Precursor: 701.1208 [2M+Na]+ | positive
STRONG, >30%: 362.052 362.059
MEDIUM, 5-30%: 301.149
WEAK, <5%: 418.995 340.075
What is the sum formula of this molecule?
C15H12F3N3OS
Instrument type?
Bruker timsTOF Pro 2
Collision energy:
40 eV
CCS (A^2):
251.8
